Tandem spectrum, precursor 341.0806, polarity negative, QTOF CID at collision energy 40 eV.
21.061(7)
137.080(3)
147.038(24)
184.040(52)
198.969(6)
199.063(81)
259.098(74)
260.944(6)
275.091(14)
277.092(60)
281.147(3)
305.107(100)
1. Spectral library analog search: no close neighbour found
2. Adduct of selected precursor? [M-H]-
3. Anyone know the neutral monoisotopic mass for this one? 342.0884
4. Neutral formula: C17H15ClN4O2
5. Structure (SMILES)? c1ccc(NC(=O)Cc2ccc(O)cc2Cl)cc1-c1n[nH]c(C)n1
6. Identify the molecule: 2-(2-chloro-4-hydroxyphenyl)-N-[3-(5-methyl-1H-1,2,4-triazol-3-yl)phenyl]acetamide
